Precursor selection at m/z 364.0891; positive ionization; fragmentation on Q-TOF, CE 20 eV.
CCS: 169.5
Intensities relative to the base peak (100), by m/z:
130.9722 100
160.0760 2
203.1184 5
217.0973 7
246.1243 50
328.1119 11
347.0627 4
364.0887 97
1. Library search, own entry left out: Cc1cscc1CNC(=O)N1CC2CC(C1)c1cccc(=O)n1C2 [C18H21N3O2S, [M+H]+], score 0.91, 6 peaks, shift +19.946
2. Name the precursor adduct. [M+H]+
3. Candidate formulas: C17H18ClN3O2S (+2.7 ppm), C16H18N3O3PS (+3.2 ppm), C16H15FN3O4P (+9.4 ppm), C8H17F3N7O2PS (-9.9 ppm); 116 CHNOPSFCl formulas within 10 ppm
4. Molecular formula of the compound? C17H18ClN3O2S
5. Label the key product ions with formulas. 347.0627 C17H16ClN2O2S+; 328.1119 C17H18N3O2S+; 246.1243 C13H16N3O2+; 217.0973 C12H13N2O2+; 130.9722 C5H4ClS+
6. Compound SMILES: C12CC(CN(C(=O)NCc3ccc(Cl)s3)C1)c1cccc(=O)n1C2
